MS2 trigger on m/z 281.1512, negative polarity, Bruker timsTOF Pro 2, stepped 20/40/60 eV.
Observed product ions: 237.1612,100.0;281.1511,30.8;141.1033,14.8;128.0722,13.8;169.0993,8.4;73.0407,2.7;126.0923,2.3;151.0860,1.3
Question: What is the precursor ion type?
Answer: [M-H]-
Question: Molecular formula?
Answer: C14H22N2O4
Question: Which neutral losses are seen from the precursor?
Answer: CO2 (carbon dioxide) to 237.1612
Question: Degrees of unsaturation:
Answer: 5
Question: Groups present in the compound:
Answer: carboxylic acid, amide, lactam, pyrrolidine
Question: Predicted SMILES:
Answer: C(C(=O)N1CCCC1CC(=O)O)N1CCCCCC1=O
